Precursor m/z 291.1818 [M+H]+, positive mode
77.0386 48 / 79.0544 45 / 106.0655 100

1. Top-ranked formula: C15H22N4O2
2. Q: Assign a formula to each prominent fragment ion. 106.0655 C7H8N+, 77.0386 C6H5+
3. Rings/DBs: 7
4. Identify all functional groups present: amide, urea, pyridine, piperidine
5. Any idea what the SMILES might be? CNC(=O)NC1CCN(C(=O)c2ncc(C)cc2C)CC1
6. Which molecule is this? 1-[1-(3,5-dimethylpyridine-2-carbonyl)piperidin-4-yl]-3-methylurea
7. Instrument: Bruker timsTOF Pro 2
8. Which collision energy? 60 eV
9. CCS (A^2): 166.1
